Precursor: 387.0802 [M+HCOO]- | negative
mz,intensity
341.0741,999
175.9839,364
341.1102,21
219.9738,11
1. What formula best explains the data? C13H18N4O3S2
2. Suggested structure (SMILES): Cc1cc(S(N)(=O)=O)sc1C(=O)NCCCn1ccnc1C
3. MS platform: Orbitrap ID-X
4. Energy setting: 20% (normalized)
